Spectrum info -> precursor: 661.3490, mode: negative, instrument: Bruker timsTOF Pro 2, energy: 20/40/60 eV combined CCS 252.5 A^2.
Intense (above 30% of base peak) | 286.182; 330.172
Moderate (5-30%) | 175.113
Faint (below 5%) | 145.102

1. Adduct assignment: [2M-H]-
2. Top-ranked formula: C19H25NO4
3. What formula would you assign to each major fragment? 330.172 C19H24NO4-; 286.182 C18H24NO2-; 175.113 C12H15O-
4. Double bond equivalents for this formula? 8
5. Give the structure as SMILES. C1CCN(C(=O)C2(c3ccccc3C)CCOCC2)C1CC(=O)O
